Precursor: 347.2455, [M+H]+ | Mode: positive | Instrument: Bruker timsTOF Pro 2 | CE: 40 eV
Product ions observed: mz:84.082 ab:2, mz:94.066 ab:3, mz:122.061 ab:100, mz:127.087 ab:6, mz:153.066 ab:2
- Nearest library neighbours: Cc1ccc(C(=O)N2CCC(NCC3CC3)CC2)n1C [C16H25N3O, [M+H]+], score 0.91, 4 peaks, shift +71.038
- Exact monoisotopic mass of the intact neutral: 346.2369
- Predicted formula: C19H30N4O2
- What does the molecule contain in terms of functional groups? amide; urea; piperidine
- Compound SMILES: Cc1ccc(C(=O)N2CCC(NC(=O)NC3CCCCC3)CC2)n1C
